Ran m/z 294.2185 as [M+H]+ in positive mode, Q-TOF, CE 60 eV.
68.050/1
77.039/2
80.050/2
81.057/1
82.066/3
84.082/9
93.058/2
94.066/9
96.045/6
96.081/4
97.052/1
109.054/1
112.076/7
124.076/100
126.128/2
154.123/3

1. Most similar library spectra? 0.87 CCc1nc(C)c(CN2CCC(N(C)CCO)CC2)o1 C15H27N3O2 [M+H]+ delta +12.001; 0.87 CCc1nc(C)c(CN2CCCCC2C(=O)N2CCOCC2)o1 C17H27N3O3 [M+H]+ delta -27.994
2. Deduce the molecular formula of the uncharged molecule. C16H27N3O2
3. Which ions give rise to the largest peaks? 154.123 C9H16NO+; 124.076 C7H10NO+; 112.076 C6H10NO+; 96.081 C6H10N+; 96.045 C5H6NO+; 94.066 C6H8N+; 84.082 C5H10N+
4. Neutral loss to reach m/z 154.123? C7H12N2O
5. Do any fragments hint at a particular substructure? 84.082 = tetrahydropyridinium (piperidine type)
6. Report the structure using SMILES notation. CC(C)N1CCC(C(=O)NCc2oc(CC)nc2C)CC1
7. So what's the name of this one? N-[(2-ethyl-4-methyl-1,3-oxazol-5-yl)methyl]-1-(propan-2-yl)piperidine-4-carboxamide
